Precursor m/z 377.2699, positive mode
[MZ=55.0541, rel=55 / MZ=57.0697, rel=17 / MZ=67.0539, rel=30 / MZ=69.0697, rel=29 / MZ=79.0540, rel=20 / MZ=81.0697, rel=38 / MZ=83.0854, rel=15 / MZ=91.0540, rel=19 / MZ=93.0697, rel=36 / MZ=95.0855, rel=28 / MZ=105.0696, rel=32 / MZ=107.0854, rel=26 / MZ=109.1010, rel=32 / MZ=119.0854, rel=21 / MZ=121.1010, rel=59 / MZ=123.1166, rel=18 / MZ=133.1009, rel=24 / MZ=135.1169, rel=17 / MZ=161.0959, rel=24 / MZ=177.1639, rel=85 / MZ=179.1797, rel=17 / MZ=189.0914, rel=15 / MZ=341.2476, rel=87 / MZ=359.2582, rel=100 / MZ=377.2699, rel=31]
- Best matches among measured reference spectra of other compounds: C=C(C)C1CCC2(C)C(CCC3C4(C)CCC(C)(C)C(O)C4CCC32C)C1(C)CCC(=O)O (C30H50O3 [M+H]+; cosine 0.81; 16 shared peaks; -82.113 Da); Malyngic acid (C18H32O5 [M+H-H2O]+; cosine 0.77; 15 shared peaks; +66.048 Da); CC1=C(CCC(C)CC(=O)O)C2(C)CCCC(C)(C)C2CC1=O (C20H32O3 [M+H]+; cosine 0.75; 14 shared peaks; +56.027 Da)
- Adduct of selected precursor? [M+H-2H2O]+
- Formula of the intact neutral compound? C23H40O6
- Neutral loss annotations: H2O (water) to 359.2582; H4O2 (two waters) to 341.2476
- Structure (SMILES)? CC(=CC(C)CC(CO)CC(C)CC(C)C(C)O)C=C(CC(C)C(=O)O)C(=O)O
- Which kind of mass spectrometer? Orbitrap ID-X, MSn scans merged into one pseudo-MS2
- Energy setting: NCE 15/20/40/60 merged
